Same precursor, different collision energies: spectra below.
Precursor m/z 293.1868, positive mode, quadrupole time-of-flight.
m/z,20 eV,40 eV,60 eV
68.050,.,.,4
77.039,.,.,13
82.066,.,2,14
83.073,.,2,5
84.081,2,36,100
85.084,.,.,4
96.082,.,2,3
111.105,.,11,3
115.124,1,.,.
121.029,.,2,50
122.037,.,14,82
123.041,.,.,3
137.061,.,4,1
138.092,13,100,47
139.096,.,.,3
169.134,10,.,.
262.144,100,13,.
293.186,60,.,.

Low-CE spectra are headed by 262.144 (C15H20NO3+); high-CE spectra are headed by 84.081 (C5H10N+).
1. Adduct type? [M+H]+
2. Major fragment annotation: 262.144 C15H20NO3+, 169.134 C9H17N2O+, 138.092 C8H12NO+, 122.037 C7H6O2+, 121.029 C7H5O2+, 111.105 C7H13N+, 84.081 C5H10N+, 82.066 C5H8N+
3. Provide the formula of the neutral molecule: C16H24N2O3
4. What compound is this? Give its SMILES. CNCC1CCCN1C(=O)CCOc1ccccc1OC
